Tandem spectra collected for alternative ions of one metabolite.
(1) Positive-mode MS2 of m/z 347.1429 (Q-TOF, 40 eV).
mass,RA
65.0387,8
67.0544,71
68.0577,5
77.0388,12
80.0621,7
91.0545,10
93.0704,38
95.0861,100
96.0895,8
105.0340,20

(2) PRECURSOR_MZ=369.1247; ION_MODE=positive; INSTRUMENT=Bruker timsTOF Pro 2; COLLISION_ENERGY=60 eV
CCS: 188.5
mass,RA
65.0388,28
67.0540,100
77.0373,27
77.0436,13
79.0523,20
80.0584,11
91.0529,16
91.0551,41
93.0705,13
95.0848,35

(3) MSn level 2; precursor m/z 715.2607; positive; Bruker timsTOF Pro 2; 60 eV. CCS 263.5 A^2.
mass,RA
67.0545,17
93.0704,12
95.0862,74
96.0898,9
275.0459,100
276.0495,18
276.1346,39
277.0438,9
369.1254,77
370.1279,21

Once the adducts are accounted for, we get 346.1356 from 347.1429 as [M+H]+, 346.1355 from 369.1247 as [M+Na]+, 346.1357 from 715.2607 as [2M+Na]+.
1. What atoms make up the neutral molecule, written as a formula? C18H22N2O3S
2. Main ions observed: from the [2M+Na]+ precursor, 275.0459 C11H12N2NaO3S+, 95.0862 C7H11+, 93.0704 C7H9+, 67.0545 C5H7+
3. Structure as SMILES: Cc1nc(S(=O)(=O)N(C)C(C2CC2)C2CC2)c(-c2ccccc2)o1
4. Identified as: N-(dicyclopropylmethyl)-N,2-dimethyl-5-phenyl-1,3-oxazole-4-sulfonamide
